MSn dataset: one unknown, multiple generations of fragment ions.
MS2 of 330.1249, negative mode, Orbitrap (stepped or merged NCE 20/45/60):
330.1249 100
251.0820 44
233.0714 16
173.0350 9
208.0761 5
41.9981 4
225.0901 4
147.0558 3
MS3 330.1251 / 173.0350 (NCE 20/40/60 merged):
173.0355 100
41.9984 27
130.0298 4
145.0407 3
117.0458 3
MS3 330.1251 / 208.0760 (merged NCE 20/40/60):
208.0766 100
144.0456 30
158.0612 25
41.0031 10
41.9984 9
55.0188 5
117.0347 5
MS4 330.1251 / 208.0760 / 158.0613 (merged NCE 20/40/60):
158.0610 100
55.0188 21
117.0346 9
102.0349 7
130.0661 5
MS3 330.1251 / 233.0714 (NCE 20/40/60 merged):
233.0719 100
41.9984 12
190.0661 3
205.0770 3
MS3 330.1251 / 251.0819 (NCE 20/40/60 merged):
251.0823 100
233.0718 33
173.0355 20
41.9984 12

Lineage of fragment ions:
C20H16N3O2-, minus C11H11N gives C9H5N2O2-
C20H16N3O2-, minus C6H6N2O gives C14H10NO-, minus C4H2 gives C10H8NO-
C20H16N3O2-, minus C5H7NO gives C15H9N2O-
C20H16N3O2-, minus C5H5N gives C15H11N2O2-
Which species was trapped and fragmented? [M-H]-
Deduce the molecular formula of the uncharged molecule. C20H17N3O2
Tentative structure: Cc1cc(NC(=O)c2ccncc2)ccc1NC(=O)c1ccccc1
